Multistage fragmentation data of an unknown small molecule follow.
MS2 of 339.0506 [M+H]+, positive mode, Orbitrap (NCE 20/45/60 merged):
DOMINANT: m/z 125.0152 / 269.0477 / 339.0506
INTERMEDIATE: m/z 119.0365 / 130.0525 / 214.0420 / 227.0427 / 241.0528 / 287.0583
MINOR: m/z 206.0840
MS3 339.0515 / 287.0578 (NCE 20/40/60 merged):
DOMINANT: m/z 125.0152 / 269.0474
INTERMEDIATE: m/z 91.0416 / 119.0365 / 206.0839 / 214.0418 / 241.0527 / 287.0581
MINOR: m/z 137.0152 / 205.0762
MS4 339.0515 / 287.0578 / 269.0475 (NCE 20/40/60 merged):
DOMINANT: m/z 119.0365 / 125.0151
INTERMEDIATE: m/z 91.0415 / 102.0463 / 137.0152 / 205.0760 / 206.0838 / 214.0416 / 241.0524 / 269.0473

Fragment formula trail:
C16H11ClF3N2O+, minus C3O gives C13H11ClF3N2+
Formula: C16H10ClF3N2O
Smiles: c1(C(=O)C(F)(F)F)nc(Cc2ccc(Cl)cc2)n2ccccc12
